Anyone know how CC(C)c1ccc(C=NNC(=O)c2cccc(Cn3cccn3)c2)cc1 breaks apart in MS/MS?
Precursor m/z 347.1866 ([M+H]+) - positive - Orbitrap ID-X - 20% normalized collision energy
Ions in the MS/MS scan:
347.1862 | 0.44 <C21H23N4O+>
279.1492 | 1.00 <C18H19N2O+>
185.0709 | 0.76 <C11H9N2O+>
146.0962 | 0.02 <C10H12N+>
144.0806 | 0.64 <C10H10N+>
136.0756 | 0.03 <C8H10NO+>
134.0599 | 0.02 <C8H8NO+>
